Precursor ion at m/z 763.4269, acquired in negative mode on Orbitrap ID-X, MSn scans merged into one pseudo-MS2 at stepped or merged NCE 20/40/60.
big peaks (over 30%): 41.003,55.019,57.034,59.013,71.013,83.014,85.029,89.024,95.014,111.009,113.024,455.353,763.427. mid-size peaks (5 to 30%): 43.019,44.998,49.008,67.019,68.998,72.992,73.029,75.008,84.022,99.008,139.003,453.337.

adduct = [M-H]-
formula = C41H64O13
fragments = 455.353 C30H47O3-; 85.029 C4H5O2-; 83.014 C4H3O2-; 71.013 C3H3O2-; 59.013 C2H3O2-
rdbe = 10
groups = carboxylic acid, alcohol, glycoside
smiles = CC1(C)CCC2(C(=O)O)CCC3(C)C(=CCC4C5(C)CCC(OC6OC(C(=O)O)C(O)C(OC7OCC(O)C(O)C7O)C6O)C(C)(C)C5CCC43C)C2C1
name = Momordin Ic
main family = Cucurbitaceae
